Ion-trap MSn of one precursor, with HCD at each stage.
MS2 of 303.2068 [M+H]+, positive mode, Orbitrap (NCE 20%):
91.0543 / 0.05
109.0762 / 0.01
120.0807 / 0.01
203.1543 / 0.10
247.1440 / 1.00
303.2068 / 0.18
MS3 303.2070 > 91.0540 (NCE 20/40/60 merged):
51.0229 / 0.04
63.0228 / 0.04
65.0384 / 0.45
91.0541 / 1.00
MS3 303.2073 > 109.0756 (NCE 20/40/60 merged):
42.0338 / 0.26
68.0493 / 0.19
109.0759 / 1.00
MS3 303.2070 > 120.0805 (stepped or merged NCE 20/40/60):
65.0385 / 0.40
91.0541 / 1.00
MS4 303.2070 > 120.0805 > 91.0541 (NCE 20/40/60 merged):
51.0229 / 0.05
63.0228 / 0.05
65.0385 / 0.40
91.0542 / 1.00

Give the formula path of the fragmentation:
C18H27N2O2+ -(C11H20N2O2)-> C7H7+
C18H27N2O2+ -(C12H18O2)-> C6H9N2+
C18H27N2O2+ -(C10H17NO2)-> C8H10N+ -(CH3N)-> C7H7+
Which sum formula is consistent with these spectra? C18H26N2O2. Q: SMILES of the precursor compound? CC(C)(C)OC(=O)N1CCC2(CN(Cc3ccccc3)C2)C1.
